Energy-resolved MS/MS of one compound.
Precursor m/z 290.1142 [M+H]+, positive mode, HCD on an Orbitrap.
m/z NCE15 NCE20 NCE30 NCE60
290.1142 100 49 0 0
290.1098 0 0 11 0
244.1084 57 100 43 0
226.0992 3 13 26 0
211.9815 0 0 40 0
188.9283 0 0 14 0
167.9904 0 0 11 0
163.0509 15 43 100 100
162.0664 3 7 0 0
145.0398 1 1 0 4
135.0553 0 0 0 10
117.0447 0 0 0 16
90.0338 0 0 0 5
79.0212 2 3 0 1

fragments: 244.1084 C13H14N3O2+; 226.0992 C13H12N3O+; 117.0447 C7H5N2+
formula: C14H15N3O4
smiles: O=C(NC1(C(=O)O)CCOCC1)c1cn2ccccc2n1
